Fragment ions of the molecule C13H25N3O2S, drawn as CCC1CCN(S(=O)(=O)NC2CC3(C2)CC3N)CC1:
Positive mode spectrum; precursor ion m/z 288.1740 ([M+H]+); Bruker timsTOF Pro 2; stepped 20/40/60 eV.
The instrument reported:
s (>30%): 96.0814 [C6H10N+] / 114.1284 [C7H16N+] / 288.1741 [C13H26N3O2S+]
m (5-30%): 67.0544 [C5H7+] / 68.0499 [C4H6N+] / 77.0390 [C6H5+] / 79.0544 [C6H7+] / 80.0503 [C5H6N+] / 81.0573 [C5H7N+] / 94.0656 [C6H8N+] / 112.1129 [C7H14N+] / 175.0539 [C6H11N2O2S+] / 191.0853 [C7H15N2O2S+] / 203.0849 [C8H15N2O2S+] / 259.1470 [C12H23N2O2S+] / 273.1624 [C13H25N2O2S+]
CCS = 170.0
